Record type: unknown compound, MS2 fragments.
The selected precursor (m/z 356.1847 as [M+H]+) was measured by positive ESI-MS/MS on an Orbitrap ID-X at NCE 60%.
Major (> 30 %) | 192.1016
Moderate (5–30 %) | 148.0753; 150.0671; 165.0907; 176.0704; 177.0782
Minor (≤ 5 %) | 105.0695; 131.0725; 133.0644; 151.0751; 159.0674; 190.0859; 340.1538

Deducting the [M+H]+ adduct from the precursor gives 356.1847 - 1.0073 = 355.1774 Da.
Within 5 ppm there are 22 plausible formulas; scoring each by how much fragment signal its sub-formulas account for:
C21H25NO4 -2.6 ppm, 100%
C14H25N7O2S -4.6 ppm, 100%
C17H21N7O2 +4.9 ppm, 99%
Fragment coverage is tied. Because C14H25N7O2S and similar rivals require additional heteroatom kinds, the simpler C21H25NO4 is chosen (-2.6 ppm; RDBE 10).
Taking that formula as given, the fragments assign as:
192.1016 C11H14NO2+, loss of C10H12O2
190.0859 C11H12NO2+, loss of C10H14O2
177.0782 C10H11NO2+, loss of C11H15O2
176.0704 C10H10NO2+, loss of C11H16O2
165.0907 C10H13O2+, loss of C11H13NO2
150.0671 C9H10O2+, loss of C12H16NO2
148.0753 C9H10NO+, loss of C12H16O3
105.0695 C8H9+, loss of C13H17NO4
Top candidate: D-Tetrahydropalmatine, C21H25NO4, SMILES O(C)c1ccc2c(c1OC)CN1CCc3cc(OC)c(OC)cc3C1C2
Top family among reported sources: Papaveraceae
